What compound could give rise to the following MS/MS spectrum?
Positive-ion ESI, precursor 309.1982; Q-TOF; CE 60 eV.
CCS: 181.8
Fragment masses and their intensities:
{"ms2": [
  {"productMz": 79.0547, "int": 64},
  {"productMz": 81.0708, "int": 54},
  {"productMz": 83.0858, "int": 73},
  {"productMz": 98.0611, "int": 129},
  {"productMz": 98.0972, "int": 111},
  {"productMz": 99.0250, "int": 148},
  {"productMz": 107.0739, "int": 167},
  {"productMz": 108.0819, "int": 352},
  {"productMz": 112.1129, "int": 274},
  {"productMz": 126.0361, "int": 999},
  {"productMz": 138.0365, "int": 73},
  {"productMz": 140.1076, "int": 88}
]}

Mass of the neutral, [M+H]+ basis: 309.1982 - 1.0073 = 308.1909 Da
Mass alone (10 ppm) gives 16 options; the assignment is C17H25FN2O2, error +3.0 ppm, RDBE 6.
Going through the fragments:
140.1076 C8H14NO+, loss of C9H12FNO
138.0365 C7H5FNO+, loss of C10H21NO
126.0361 C6H5FNO+, loss of C11H21NO
112.1129 C7H14N+, loss of C10H12FNO2
98.0972 C6H12N+, loss of C11H14FNO2
98.0611 C5H8NO+, loss of C12H18FNO
83.0858 C6H11+, loss of C11H15FN2O2
Give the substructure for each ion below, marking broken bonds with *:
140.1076 *C(=O)C1CCN(C)C(C)C1
138.0365 *C(=O)Nc1ccc(*)cc1F
126.0361 *Nc1ccc(O*)cc1F
112.1129 *C1CCN(C)C(C)C1
Spectrum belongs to (2S,4S)-N-[2-fluoro-4-(propan-2-yloxy)phenyl]-1,2-dimethylpiperidine-4-carboxamide (C17H25FN2O2); structure given as CC(C)Oc1ccc(NC(=O)C2CCN(C)C(C)C2)c(F)c1.
